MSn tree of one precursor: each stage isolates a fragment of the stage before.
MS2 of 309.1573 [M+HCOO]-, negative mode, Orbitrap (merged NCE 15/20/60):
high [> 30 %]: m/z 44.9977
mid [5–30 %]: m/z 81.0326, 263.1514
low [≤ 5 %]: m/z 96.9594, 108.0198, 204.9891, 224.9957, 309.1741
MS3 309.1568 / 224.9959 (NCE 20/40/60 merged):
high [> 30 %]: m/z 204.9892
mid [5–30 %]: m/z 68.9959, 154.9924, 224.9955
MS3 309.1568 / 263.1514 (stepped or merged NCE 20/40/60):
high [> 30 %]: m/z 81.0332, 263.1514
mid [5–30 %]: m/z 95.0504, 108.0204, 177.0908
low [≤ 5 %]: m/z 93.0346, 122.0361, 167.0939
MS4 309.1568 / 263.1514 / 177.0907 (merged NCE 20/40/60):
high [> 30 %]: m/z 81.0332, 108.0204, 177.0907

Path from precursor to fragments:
C14H21N4O4-, minus CH2O2 gives C13H19N4O2-, minus C4H8NO gives C9H11N3O-
Formula	C13H20N4O2
Smiles	CN(C)C(=O)Cn1cc(NC(=O)C2CC2(C)C)cn1
